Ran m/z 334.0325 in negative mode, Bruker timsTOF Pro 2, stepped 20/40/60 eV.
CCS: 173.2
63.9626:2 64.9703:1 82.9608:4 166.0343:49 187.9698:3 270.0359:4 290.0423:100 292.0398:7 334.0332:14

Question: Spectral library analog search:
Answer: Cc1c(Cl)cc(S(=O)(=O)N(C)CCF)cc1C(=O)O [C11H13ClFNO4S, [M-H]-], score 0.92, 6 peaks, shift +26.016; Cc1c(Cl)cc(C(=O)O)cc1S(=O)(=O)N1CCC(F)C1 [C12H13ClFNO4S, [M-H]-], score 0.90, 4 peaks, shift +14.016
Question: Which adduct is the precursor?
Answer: [M-H]-
Question: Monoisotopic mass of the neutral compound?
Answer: 335.0394
Question: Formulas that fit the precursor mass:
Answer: C12H7F2N7OS (-0.9 ppm), C13H15ClFNO4S (+1.0 ppm), C13H8F2N5O2P (+4.2 ppm), C14H10FN3O4S (+6.5 ppm), C10H10F5NO6 (-9.1 ppm); 97 CHNOPSFCl formulas within 10 ppm
Question: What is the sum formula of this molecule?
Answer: C13H15ClFNO4S
Question: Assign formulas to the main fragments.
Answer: 290.0423 C12H14ClFNO2S-, 270.0359 C12H13ClNO2S-, 166.0343 C5H9FNO2S-
Question: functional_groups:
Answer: carboxylic acid, sulfonamide, benzene ring, piperidine, aryl chloride
Question: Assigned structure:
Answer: Cc1c(Cl)cc(S(=O)(=O)N2CCCC(F)C2)cc1C(=O)O
